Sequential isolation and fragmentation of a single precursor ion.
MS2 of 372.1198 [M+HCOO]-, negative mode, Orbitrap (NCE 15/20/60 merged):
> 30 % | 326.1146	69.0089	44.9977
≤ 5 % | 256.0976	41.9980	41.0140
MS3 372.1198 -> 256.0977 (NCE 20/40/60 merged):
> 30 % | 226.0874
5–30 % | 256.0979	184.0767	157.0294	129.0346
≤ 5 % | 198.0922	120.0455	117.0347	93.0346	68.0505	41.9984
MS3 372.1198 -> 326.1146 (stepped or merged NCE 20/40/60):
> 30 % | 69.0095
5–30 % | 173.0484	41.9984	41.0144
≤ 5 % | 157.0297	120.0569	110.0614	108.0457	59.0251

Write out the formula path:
C18H18N3O6- -(C3H4N2O3)-> C15H14NO3-
C18H18N3O6- -(CH2O2)-> C17H16N3O4-
formula: C17H17N3O4
smiles: O=C(Cc1coc2ccccc12)NC1(c2ncon2)CCOCC1
